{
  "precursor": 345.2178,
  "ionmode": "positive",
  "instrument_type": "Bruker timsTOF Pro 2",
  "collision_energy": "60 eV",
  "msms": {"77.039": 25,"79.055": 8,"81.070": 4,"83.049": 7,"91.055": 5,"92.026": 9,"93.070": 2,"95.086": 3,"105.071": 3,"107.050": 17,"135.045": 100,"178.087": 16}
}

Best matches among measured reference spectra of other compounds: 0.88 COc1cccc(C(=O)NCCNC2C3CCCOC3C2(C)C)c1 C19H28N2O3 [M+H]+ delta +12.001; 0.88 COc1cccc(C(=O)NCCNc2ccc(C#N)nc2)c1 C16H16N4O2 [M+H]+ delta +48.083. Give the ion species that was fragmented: [M+H]+. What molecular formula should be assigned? C20H28N2O3. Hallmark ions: 135.045 = methylenedioxybenzyl or methoxybenzoyl; 77.039 = phenyl. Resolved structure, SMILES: COc1ccc(C(=O)NCCNC2C3CCOC3C23CCCC3)cc1.
